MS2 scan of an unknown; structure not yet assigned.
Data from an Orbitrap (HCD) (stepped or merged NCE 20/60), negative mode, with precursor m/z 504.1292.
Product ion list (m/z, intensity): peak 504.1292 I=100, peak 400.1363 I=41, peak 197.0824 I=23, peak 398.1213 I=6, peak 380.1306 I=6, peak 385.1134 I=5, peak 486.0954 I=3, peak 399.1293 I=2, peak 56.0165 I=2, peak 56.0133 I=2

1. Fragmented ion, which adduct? [M-H]-
2. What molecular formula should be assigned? C26H21F2N5O2S
3. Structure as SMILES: n1cc(-c2ccc3c(c2)ncn3-c2cc(NS(=O)(=O)C3CC3)cc(-c3ccc(F)cc3F)c2)cn1C
